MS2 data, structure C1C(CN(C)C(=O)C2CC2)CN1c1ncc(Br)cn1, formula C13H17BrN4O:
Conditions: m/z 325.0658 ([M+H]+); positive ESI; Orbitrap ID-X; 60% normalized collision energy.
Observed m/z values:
above 30% of base peak	69.0334 [C4H5O+] 185.9661 [C5H5BrN3+] 225.9975 [C8H9BrN3+]
5-30%	84.0807 [C5H10N+] 44.0495 [C2H6N+] 152.1069 [C9H14NO+] 72.0806 [C4H10N+] 107.0477 [C5H5N3+]
below 5%	41.0386 [C3H5+] 158.9551 [C4H4BrN2+] 147.0790 [C8H9N3+] 174.9501
